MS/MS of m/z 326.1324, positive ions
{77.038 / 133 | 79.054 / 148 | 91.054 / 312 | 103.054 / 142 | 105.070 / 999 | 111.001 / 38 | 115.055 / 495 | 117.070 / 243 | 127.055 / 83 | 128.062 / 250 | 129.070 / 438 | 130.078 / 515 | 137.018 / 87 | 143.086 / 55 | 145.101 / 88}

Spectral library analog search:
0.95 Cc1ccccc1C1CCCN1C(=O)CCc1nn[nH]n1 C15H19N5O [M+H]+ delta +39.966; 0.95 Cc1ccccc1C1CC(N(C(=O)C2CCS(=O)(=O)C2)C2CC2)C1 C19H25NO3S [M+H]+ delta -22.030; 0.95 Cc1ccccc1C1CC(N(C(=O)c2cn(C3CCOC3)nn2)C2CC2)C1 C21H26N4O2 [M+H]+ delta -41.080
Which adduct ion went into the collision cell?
[M+H]+
Which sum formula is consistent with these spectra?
C18H19N3OS
Ion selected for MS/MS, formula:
C18H20N3OS+
What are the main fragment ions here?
130.078 C10H10+; 129.070 C10H9+; 115.055 C9H7+; 105.070 C8H9+; 91.054 C7H7+
Structural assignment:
Cc1ccccc1C(NC(=O)Cc1cn2ccsc2n1)C1CC1
Which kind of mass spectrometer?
Bruker timsTOF Pro 2
Which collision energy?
60 eV
Collision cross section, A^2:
183.5
